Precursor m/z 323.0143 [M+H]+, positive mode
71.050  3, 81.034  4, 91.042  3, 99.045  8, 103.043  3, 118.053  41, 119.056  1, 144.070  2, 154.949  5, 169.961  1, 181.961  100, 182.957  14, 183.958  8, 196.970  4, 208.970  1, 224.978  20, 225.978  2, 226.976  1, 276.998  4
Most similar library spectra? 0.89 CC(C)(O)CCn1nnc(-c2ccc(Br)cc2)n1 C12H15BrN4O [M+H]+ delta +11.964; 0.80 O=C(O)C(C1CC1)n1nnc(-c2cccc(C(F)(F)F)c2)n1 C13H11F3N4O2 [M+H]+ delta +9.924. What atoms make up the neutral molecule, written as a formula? C12H11BrN4O2. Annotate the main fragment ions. 224.978 C7H6BrN4+; 154.949 C6H4Br+; 99.045 C5H7O2+; 81.034 C5H5O+; 71.050 C4H7O+. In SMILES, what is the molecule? c1cc(Br)ccc1-c1nnn(C(C(=O)O)C2CC2)n1. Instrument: Bruker timsTOF Pro 2. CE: 40 eV. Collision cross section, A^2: 168.4.
